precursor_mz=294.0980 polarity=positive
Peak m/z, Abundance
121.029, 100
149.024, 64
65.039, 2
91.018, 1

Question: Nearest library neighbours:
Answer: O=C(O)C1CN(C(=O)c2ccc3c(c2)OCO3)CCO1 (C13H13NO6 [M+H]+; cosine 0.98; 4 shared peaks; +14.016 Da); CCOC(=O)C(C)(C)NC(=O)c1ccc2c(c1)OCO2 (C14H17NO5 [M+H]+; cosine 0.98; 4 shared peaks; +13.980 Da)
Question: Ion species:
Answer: [M+H]+
Question: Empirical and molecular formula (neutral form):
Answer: C14H15NO6
Question: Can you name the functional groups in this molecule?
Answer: carboxylic acid, amide, alcohol, benzene ring, piperidine
Question: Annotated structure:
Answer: O=C(c1ccc2c(c1)OCO2)N1CCC(O)(C(=O)O)CC1
Question: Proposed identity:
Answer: 1-(1,3-dioxaindane-5-carbonyl)-4-hydroxypiperidine-4-carboxylic acid
Question: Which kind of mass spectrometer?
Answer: Bruker timsTOF Pro 2
Question: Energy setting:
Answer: 60 eV
